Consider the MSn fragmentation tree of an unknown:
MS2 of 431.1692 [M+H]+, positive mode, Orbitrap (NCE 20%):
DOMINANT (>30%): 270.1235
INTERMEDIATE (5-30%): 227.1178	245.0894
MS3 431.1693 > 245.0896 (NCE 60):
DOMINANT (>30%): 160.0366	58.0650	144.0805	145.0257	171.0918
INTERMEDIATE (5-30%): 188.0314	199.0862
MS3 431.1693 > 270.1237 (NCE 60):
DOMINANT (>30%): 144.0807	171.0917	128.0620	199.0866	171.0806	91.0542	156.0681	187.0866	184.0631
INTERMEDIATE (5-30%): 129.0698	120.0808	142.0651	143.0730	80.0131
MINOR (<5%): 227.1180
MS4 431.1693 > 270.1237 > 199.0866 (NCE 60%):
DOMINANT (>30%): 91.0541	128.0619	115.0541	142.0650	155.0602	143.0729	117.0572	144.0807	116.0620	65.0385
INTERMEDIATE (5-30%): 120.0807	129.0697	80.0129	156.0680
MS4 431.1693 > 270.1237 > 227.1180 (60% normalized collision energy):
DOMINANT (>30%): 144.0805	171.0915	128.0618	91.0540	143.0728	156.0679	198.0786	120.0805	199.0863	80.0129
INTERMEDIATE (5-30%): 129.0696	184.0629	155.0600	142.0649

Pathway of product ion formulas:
C22H22F3N4O2+ -(C11H10N2O)-> C11H12F3N2O+
C22H22F3N4O2+ -(C7H6F3N)-> C15H16N3O2+ -(C3H5NO)-> C12H11N2O+
C22H22F3N4O2+ -(C7H6F3N)-> C15H16N3O2+ -(CHNO)-> C14H15N2O+
Question: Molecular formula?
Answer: C22H21F3N4O2
Question: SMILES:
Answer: Cc1ccc(-c2ccc(=O)n(CCCNC(=O)Nc3cccc(C(F)(F)F)c3)n2)cc1
